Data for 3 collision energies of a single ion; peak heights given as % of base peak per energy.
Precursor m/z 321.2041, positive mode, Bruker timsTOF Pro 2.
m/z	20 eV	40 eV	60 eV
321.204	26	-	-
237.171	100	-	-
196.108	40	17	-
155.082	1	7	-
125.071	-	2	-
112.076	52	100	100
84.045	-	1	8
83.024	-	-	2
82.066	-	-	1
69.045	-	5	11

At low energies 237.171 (C12H21N4O+) dominates the spectrum; 112.076 (C6H10NO+) does so at high energies.
adduct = [M+H]+
formula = C15H24N6O2
smiles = c1nc(CN2CCOC(C)C2c2nc(C)no2)n(CC(C)C)n1
